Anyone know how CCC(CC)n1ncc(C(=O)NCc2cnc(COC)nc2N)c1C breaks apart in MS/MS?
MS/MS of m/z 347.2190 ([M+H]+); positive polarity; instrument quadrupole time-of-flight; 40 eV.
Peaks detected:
81.0459/9 "C4H5N2+"|109.0406/100 "C5H5N2O+"|152.0828/12 "C7H10N3O+"|169.1099/2 "C7H13N4O+"|179.1188/27 "C10H15N2O+"|195.0885/4 "C8H11N4O2+"|277.1420/3 "C12H17N6O2+"|347.2198/3 "C17H27N6O2+"
CCS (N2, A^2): 193.4
